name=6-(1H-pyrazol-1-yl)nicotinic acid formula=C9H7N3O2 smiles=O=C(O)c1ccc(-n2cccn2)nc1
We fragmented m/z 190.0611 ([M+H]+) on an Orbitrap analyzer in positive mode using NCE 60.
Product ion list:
51.023 56; 52.018 6; 56.049 10; 65.038 11; 66.033 10; 67.017 7; 78.033 79; 89.038 18; 90.046 16; 91.054 23; 93.044 13; 95.012 13; 96.044 8; 108.044 7; 112.039 18; 116.049 11; 117.057 100; 134.060 15
